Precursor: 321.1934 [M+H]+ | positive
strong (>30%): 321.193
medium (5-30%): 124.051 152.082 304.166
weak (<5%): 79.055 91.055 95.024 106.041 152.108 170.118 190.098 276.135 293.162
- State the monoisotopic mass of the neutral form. 320.1848
- Candidate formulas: C14H21FN8 (-3.7 ppm), C16H24N4O3 (+4.0 ppm), C13H25F5N2O (-8.1 ppm); 20 CHNOPSFCl formulas within 10 ppm
- Top-ranked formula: C16H24N4O3
- Assign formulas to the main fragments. 304.166 C16H22N3O3+; 276.135 C14H18N3O3+; 152.082 C7H10N3O+; 124.051 C5H6N3O+
- Can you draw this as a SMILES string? CCOc1cncc(N2CCC(C3OCCC3C(N)=O)CC2)n1
- Which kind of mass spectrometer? Bruker timsTOF Pro 2
- Energy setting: stepped 20/40/60 eV
